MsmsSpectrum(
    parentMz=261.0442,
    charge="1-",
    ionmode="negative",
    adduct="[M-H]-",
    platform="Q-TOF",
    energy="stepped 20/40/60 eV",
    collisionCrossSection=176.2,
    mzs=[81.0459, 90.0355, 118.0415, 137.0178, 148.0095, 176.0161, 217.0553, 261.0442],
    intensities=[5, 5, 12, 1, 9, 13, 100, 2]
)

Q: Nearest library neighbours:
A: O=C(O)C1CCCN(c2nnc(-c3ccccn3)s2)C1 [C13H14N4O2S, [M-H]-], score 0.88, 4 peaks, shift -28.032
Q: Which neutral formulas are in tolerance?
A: C6H10F4N4OS (+1.3 ppm), C11H10N4O2S (-3.7 ppm), C11H7FN4O3 (+4.8 ppm), C11H15FO2S2 (+6.6 ppm); 38 CHNOPSFCl formulas within 10 ppm
Q: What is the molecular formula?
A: C11H10N4O2S
Q: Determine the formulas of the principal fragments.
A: 217.0553 C10H9N4S-
Q: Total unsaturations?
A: 9
Q: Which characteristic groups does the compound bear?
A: carboxylic acid, pyridine
Q: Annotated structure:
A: O=C(O)C1CN(c2nnc(-c3ccccn3)s2)C1
